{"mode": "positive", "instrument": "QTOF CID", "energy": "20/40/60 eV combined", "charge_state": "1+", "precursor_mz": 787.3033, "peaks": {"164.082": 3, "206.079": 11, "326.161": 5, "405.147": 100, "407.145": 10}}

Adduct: [2M+Na]+
Formula: C18H26N2O5S
Rdbe: 7
Smiles: COC(=O)C1(NC(=O)CN(c2ccccc2C)S(C)(=O)=O)CCCCC1
Name: methyl 1-{2-[N-(2-methylphenyl)methanesulfonamido]acetamido}cyclohexane-1-carboxylate
